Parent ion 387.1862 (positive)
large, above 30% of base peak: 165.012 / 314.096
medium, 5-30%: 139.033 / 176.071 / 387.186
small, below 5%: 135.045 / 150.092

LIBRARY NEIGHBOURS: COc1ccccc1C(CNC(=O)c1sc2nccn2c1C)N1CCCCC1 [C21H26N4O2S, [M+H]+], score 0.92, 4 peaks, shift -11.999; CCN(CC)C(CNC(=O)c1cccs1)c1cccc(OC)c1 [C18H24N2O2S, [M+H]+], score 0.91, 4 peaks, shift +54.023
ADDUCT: [M+H]+
NEUTRAL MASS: 386.1776
FORMULA: C20H26N4O2S
FRAGMENTS: 314.096 C16H16N3O2S+; 165.012 C7H5N2OS+; 139.033 C6H7N2S+
NEUTRAL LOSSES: C4H11N (diethylamine) to 314.096
NAME: N-[2-(diethylamino)-2-(3-methoxyphenyl)ethyl]-3-methylimidazo[2,1-b][1,3]thiazole-2-carboxamide
SMILES: CCN(CC)C(CNC(=O)c1sc2nccn2c1C)c1cccc(OC)c1
INSTRUMENT: Bruker timsTOF Pro 2
COLLISION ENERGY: 20 eV
CCS: 195.7
